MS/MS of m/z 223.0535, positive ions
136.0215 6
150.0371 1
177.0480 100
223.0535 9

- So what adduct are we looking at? [M+H]+
- Formula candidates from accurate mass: C10H10N2O2S (-0.3 ppm), C8H4F2N6 (-1.5 ppm), C10H7F5 (-2.6 ppm), C18H6 (-3.3 ppm), C5H11ClN6S (+3.5 ppm); 8 CHNOPSFCl formulas within 5 ppm
- Molecular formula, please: C10H10N2O2S
- Product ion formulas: 177.0480 C9H9N2S+, 136.0215 C7H6NS+
- What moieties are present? carboxylic acid; benzene ring; thiazole
- Structure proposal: CN(CC(=O)O)c1nc2ccccc2s1
- Instrument: Orbitrap ID-X
- CE: NCE 30%
